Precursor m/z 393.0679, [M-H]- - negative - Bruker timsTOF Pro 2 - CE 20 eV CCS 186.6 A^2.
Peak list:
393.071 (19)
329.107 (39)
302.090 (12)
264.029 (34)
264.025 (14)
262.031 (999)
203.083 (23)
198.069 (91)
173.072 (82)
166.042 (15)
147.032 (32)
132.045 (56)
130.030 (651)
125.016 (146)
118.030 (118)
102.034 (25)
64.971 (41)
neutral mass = 394.0754
fragments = 262.031 C10H13ClNO3S-, 198.069 C10H13ClNO-, 132.045 C8H6NO-, 130.030 C8H4NO-, 125.016 C7H6Cl-, 118.030 C7H4NO-, 64.971 HO2S-
formula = C18H19ClN2O4S
groups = alcohol, sulfonamide, benzene ring, aryl chloride
smiles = O=S(=O)(Cc1noc2ccccc12)N(CCCO)Cc1cccc(Cl)c1
